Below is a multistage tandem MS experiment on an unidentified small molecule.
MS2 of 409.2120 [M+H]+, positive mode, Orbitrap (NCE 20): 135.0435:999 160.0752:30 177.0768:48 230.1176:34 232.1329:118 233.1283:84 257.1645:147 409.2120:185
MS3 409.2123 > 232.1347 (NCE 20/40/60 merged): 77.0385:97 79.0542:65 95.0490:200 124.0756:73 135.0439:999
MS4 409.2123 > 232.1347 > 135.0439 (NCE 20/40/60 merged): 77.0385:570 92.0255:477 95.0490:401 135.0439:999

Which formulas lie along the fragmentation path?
C24H29N2O4+ -(C10H11NO2)-> C14H18NO2+ -(C6H11N)-> C8H7O2+
Suggest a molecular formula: C24H28N2O4. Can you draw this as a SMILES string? COc1ccccc1C(=O)N1CCC(COc2ccccc2C(=O)NC2CC2)CC1.
